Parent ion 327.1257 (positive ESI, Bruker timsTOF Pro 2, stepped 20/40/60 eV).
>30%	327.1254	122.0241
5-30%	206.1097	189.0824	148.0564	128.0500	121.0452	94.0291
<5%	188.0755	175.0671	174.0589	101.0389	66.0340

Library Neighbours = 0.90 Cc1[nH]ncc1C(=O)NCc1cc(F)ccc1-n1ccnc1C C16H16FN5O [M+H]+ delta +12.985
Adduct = [M+H]+
Neutral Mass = 326.1179
Formula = C17H15FN4O2
Smiles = Cc1nccn1-c1ccc(F)cc1CNC(=O)c1ccc(O)nc1
